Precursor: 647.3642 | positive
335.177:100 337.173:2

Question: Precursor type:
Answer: [2M+Na]+
Question: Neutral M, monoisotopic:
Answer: 312.1871
Question: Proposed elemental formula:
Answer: C16H28N2O2S
Question: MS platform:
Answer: Bruker timsTOF Pro 2
Question: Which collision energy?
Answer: 60 eV
Question: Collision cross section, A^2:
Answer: 260.0
